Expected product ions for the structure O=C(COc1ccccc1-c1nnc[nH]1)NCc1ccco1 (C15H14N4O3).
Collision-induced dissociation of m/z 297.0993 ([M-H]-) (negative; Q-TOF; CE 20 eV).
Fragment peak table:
Abundant: 297.101 [C15H13N4O3-],174.068 [C9H8N3O-],160.052 [C8H6N3O-],147.057,118.030 [C7H4NO-]
Low abundance: 68.026 [C2H2N3-]
